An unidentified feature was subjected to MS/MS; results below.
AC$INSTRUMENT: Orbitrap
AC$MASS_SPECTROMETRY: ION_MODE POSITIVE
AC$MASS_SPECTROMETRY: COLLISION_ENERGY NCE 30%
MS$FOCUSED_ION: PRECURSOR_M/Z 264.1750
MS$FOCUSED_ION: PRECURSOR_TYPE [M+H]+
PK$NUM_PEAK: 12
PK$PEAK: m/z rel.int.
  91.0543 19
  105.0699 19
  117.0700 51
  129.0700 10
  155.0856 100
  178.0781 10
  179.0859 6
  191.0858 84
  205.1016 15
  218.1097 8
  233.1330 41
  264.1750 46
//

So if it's [M+H]+, the molecule itself is 264.1750 - 1.0073 = 263.1677 Da.
Got 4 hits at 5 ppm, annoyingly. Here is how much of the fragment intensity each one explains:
C19H21N +1.2 ppm, 100%
C9H19F2N7 +2.7 ppm, 73%
C11H25N3O2S +3.7 ppm, 62%
C19H21N is favoured by the fragmentation data (+1.2 ppm; RDBE 10).
MS2 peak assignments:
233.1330 C18H17+, loss of methylamine (CH5N)
205.1016 C16H13+, loss of C3H9N
191.0858 C15H11+, loss of C4H11N
155.0856 C12H11+, loss of C7H11N
117.0700 C9H9+, loss of C10H13N
105.0699 C8H9+, loss of C11H13N
91.0543 C7H7+, loss of C12H15N; benzyl/tropylium
Structural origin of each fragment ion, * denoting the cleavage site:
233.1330 *CCCC1c2ccccc2C=Cc2ccccc21
205.1016 *CC1c2ccccc2C=Cc2ccccc21
191.0858 *C1c2ccccc2C=Cc2ccccc21
Which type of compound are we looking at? Benzenoids / Dibenzocycloheptenes
These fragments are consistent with protriptyline, C19H21N (CNCCCC1c2ccccc2C=Cc2ccccc21).
